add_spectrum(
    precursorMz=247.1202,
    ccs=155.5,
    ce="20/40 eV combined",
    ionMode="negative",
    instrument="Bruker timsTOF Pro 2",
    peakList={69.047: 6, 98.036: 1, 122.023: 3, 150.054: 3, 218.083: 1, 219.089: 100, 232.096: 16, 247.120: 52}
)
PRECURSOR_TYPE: [M-H]-
Elemental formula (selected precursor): C12H15N4O2-
Losses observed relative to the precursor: CH3 (a methyl radical) to 232.096, C2H4 (ethylene) to 219.089
Which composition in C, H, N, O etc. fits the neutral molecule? C12H16N4O2
Substructures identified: amide, furan
Give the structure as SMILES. c1nc(CNC(=O)c2c(C)coc2C)n(CC)n1
